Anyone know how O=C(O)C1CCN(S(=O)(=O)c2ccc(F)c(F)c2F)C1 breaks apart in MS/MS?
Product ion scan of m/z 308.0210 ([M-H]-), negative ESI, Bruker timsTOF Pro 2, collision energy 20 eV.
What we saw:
peak	MZ	Relative	label
1	153.0517	3
2	176.9821	3
3	184.9748	6
4	202.9854	7	C7H3F2NO2S-
5	244.0246	46	C10H8F2NO2S-
6	264.0311	100	C10H9F3NO2S-
7	308.0205	21	C11H9F3NO4S-
Ion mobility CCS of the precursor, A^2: 156.8
